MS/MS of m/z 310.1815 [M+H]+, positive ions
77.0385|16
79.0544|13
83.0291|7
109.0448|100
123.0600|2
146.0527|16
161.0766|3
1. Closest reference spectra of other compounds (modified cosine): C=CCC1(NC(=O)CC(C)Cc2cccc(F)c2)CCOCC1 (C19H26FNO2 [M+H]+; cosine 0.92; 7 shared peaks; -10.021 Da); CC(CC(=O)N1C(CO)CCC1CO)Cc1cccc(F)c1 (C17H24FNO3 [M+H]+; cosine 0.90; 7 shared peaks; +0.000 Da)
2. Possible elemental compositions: C17H24FNO3 (+0.7 ppm), C15H26F3NS (+1.4 ppm), C12H27N3O4S (+6.5 ppm); 19 CHNOPSFCl formulas within 10 ppm
3. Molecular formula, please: C17H24FNO3
4. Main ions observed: 161.0766 C11H10F+, 146.0527 C10H7F+, 109.0448 C7H6F+, 79.0544 C6H7+, 77.0385 C6H5+
5. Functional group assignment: amide; alcohol; benzene ring; aryl fluoride
6. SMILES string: CC(CC(=O)NC1CC(CO)(CO)C1)Cc1cccc(F)c1
7. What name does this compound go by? N-[3,3-bis(hydroxymethyl)cyclobutyl]-4-(3-fluorophenyl)-3-methylbutanamide
8. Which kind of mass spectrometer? Bruker timsTOF Pro 2
9. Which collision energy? 60 eV
10. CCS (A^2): 170.7
